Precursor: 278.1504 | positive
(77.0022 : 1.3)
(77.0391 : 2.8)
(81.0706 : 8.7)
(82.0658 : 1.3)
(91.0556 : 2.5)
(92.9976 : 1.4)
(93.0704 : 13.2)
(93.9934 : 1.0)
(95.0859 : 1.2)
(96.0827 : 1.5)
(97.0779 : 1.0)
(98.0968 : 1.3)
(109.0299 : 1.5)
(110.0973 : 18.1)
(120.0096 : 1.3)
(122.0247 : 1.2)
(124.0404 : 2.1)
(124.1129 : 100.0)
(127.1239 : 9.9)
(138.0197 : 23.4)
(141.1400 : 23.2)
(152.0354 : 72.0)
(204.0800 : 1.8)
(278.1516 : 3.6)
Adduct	[M+H]+
Formula	C14H19N3O3
Rdbe	7
Smiles	COc1cc(=O)[nH]cc1C(=O)NC12CCCC1CNC2
Instrument	Bruker timsTOF Pro 2
Collision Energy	40 eV
Ccs	165.9
